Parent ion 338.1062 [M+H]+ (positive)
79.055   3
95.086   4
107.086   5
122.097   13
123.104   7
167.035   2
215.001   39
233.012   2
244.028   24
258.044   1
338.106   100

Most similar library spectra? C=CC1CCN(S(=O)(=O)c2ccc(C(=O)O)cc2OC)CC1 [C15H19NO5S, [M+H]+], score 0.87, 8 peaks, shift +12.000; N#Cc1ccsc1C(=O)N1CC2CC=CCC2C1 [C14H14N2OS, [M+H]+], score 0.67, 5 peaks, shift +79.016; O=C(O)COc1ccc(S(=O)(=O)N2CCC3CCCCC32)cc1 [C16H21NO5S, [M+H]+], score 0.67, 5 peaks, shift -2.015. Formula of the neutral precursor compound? C16H19NO5S. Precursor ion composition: C16H20NO5S+. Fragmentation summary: 244.028 C9H10NO5S+, 215.001 C8H7O5S+, 122.097 C8H12N+. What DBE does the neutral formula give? 8. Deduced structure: COc1ccc(C(=O)O)cc1S(=O)(=O)N1CC2CC=CCC2C1. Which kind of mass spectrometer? Bruker timsTOF Pro 2. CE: 20 eV. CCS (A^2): 174.9.
